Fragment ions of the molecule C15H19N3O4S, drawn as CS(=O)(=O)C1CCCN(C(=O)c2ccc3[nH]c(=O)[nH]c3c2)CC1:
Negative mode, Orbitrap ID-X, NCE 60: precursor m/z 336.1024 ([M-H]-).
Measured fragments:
30-100%: 256.1093
5-30%: 63.9620 78.9854 132.0326 133.0405 146.0481 188.0462 202.0621
0-5%: 148.0274 160.0280 186.0309
